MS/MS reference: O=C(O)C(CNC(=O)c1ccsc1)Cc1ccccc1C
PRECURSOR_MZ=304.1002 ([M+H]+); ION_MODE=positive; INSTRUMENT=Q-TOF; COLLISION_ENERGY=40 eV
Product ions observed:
mz = [82.9952,85.0107,91.0548,105.0702,110.9908,115.0545,116.0633,119.0861,128.0174,129.0709,131.0864,147.0809,159.0808]
y = [0.058,0.068,0.274,0.036,1.000,0.039,0.111,0.033,0.050,0.096,0.777,0.045,0.435]
label = ["C4H3S+","C4H5S+","C7H7+","C8H9+","C5H3OS+","C9H7+","C9H8+","C9H11+","C5H6NOS+","C10H9+","C10H11+","C10H11O+","C11H11O+"]
